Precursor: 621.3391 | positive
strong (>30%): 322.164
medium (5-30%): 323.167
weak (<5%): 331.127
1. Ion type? [2M+Na]+
2. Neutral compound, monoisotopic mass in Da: 299.1746
3. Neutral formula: C16H21N5O
4. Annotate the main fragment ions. 322.164 C16H21N5NaO+
5. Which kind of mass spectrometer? Bruker timsTOF Pro 2
6. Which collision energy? 20 eV
7. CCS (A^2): 253.2
